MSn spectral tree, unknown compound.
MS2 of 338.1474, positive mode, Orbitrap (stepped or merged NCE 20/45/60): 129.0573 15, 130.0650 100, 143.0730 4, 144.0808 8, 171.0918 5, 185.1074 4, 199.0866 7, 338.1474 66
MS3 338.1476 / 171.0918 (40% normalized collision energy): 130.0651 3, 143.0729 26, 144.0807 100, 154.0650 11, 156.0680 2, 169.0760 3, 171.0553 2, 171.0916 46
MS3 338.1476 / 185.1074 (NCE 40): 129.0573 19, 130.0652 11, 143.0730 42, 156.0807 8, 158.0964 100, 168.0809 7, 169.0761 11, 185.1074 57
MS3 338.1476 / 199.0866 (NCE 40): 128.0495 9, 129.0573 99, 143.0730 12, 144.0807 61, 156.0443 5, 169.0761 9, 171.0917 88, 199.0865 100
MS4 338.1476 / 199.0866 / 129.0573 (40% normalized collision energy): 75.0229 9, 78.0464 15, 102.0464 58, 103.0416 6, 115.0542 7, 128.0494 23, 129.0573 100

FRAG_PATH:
C17H19F3N3O+, minus C6H8F3NO gives C11H11N2+
C17H19F3N3O+, minus C5H6F3NO gives C12H13N2+
C17H19F3N3O+, minus C5H8F3N gives C12H11N2O+, minus C3H4NO gives C9H7N+
{"adduct": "[M+H]+", "formula": "C17H18F3N3O", "smiles": "C1(C)CN(C(=O)c2ccnc3ccccc23)CCN1CC(F)(F)F"}
